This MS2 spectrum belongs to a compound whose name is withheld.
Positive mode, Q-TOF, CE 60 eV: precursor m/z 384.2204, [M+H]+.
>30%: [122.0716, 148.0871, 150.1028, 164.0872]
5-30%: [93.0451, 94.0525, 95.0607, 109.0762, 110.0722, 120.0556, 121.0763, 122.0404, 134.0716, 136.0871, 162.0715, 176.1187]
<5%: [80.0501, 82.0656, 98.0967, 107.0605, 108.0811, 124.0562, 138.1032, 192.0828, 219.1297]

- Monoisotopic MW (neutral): 383.2121
- Elemental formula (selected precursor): C21H27FN5O+
- Assign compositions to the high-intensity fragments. 164.0872 C10H11FN+, 150.1028 C8H12N3+, 122.0716 C6H8N3+
- Note: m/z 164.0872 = C10H11FN+
- Neutral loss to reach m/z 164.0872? C11H16N4O
- Deduce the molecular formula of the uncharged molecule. C21H26FN5O
- double_bond_equivalents: 11
- Which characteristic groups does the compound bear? lactam, tertiary amine, aniline nitrogen, benzene ring, aryl fluoride
- Structural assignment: Cc1ccc(N2CCCN(C3CCCN(c4ccccc4F)C3=O)CC2)nn1
- Name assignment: 1-(2-fluorophenyl)-3-[4-(6-methylpyridazin-3-yl)-1,4-diazepan-1-yl]piperidin-2-one
